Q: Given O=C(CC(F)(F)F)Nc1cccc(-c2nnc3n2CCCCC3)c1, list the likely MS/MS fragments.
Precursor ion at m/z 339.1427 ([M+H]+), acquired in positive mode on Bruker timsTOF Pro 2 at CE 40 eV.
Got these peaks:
abundant (over 30%): 339.1434 [C16H18F3N4O+]. less abundant (5 to 30%): 284.0892 [C12H11F3N4O+]; 297.0970 [C13H12F3N4O+]; 229.0596; 255.0746. low abundance (up to 5%): 319.1380 [C16H17F2N4O+]; 255.1250 [C14H15N4O+]; 283.0809 [C12H10F3N4O+].
